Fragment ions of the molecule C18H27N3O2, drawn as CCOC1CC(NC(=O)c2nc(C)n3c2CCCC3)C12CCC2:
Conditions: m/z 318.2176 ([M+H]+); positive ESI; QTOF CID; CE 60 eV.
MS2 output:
STRONG (above 30% of base peak) | 163.087
MEDIUM (5-30%) | 94.066, 135.092, 77.039
WEAK (below 5%) | 108.081, 107.061, 94.053, 121.076, 80.050, 135.056, 67.055, 133.076, 118.066, 91.055, 82.066
CCS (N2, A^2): 188.1
